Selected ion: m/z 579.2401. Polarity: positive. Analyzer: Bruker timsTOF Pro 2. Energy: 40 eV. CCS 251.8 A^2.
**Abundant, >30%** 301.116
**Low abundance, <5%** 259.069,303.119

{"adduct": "[2M+Na]+", "formula": "C14H18N2O4", "fragments": "301.116 C14H18N2NaO4+", "smiles": "CC(C)Oc1cccnc1C(=O)NC1CC(C(=O)O)C1"}
